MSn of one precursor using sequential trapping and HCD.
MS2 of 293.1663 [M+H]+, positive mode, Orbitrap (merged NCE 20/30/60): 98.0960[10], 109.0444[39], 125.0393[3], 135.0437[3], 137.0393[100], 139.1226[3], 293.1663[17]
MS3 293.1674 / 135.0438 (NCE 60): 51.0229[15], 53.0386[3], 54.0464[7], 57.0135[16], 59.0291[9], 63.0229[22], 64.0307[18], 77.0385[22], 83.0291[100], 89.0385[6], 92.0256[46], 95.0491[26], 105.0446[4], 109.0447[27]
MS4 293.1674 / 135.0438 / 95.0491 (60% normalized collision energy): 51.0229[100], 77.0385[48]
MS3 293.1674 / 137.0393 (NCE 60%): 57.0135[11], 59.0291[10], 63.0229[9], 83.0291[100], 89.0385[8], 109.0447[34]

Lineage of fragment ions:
C16H22FN2O2+, minus C8H16N2O gives C8H6FO+
FORMULA: C16H21FN2O2
SMILES: CC(=O)NCC1CCN(C(=O)c2ccc(F)cc2C)CC1
